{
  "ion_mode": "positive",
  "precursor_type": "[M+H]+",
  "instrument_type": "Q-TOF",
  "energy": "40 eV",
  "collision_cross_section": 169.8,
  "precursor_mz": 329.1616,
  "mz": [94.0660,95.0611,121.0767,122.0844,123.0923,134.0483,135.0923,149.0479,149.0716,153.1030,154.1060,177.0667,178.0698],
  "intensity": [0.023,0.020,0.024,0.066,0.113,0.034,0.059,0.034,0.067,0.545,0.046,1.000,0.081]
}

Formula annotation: C17H20N4O3. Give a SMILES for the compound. Cn1nccc1C1OCCC1CNc1cccc2c1oc(=O)n2C.
